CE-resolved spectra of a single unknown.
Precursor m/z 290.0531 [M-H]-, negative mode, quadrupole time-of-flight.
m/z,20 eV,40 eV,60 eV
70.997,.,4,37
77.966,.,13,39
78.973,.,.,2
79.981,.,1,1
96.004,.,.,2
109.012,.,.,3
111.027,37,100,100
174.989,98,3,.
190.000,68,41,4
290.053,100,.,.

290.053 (C11H16NO4S2-) dominates at low energy and 111.027 (C6H7S-) at high energy.
Q: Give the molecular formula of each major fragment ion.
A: 190.000 C6H8NO2S2-; 174.989 C6H7O2S2-; 111.027 C6H7S-; 77.966 NO2S-
Q: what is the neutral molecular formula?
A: C11H17NO4S2
Q: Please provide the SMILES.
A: Cc1cc(C)c(S(=O)(=O)NC(C(=O)O)C(C)C)s1
